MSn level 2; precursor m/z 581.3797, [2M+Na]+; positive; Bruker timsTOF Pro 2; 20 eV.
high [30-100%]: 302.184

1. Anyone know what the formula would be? C15H25N3O2
2. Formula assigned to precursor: C30H50N6NaO4+
